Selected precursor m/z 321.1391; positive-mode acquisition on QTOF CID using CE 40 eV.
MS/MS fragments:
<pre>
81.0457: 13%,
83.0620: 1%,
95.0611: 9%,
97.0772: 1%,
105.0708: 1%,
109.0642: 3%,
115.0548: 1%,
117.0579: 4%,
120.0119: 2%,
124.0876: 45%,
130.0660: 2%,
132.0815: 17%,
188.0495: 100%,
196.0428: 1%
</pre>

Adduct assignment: [M+H]+
State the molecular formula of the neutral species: C15H20N4O2S
In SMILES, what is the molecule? CN(CCn1cccn1)S(=O)(=O)N1CCc2ccccc2C1
